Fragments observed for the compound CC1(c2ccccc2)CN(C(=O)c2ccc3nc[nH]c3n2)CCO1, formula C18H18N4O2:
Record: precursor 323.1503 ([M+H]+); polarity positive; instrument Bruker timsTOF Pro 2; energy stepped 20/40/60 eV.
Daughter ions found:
above 30% of base peak	118.041 [C6H4N3+] / 160.113 [C11H14N+] / 189.078 [C9H9N4O+] / 323.151 [C18H19N4O2+]
5-30%	115.055 [C9H7+] / 146.036 [C7H4N3O+] / 218.081 [C10H10N4O2+] / 305.141 [C18H17N4O+]
